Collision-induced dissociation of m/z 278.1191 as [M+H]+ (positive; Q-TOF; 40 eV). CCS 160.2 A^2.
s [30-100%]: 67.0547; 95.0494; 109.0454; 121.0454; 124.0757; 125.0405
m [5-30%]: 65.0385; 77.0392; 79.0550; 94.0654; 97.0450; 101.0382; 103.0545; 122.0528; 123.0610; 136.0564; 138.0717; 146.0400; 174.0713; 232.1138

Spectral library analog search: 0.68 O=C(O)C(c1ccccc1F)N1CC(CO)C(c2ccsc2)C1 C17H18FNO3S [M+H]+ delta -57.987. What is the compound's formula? C15H16FNO3. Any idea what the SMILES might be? O=C(O)C(CNC(=O)C1CC12CC2)c1ccc(F)cc1.
